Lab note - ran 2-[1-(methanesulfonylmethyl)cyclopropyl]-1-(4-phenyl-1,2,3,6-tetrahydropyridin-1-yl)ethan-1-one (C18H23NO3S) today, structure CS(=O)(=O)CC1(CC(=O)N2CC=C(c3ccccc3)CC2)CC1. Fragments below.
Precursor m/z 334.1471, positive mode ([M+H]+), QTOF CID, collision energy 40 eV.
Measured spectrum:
intense [30-100%]: 128.063	143.086	147.048. moderate [5-30%]: 67.055	81.001	83.050	84.057	94.065	96.081	115.055	117.071	124.076	127.055	141.071	157.066	158.097	175.043	186.092. faint [0-5%]: 85.065	95.050.
CCS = 180.3
